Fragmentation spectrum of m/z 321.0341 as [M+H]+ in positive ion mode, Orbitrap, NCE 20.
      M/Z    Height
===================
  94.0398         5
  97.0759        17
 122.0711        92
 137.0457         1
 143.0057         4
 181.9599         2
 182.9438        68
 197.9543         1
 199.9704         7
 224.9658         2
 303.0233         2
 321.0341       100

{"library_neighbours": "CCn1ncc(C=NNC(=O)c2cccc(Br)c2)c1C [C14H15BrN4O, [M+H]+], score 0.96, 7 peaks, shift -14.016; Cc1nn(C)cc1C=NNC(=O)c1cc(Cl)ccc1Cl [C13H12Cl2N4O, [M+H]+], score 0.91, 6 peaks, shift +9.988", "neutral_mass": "320.0273", "formula": "C13H13BrN4O", "smiles": "CCn1cc(C=NNC(=O)c2ccc(Br)cc2)cn1", "name": "4-bromo-N'-[(1-ethyl-1H-pyrazol-4-yl)methylene]benzohydrazide"}
